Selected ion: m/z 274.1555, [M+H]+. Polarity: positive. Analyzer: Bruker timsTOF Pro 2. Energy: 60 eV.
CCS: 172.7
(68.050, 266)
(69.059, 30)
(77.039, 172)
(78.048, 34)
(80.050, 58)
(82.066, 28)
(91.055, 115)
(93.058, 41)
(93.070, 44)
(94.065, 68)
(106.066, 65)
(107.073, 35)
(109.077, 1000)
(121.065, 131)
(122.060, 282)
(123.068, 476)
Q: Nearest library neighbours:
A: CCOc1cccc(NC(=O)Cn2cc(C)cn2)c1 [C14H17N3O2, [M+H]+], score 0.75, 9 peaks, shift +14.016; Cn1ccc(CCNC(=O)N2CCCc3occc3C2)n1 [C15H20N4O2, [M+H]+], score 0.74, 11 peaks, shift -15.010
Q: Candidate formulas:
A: C10H22F3N3S (-1.6 ppm), C15H19N3O2 (+1.8 ppm), C12H23ClF3N (+4.1 ppm), C13H24NO3P (-4.2 ppm); 12 CHNOPSFCl formulas within 10 ppm
Q: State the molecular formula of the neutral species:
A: C15H19N3O2
Q: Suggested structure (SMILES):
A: Cc1cc(C)c(NC(=O)Cc2c(C)n[nH]c2C)cc1O
Q: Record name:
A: 2-(3,5-dimethyl-1H-pyrazol-4-yl)-N-(5-hydroxy-2,4-dimethylphenyl)acetamide
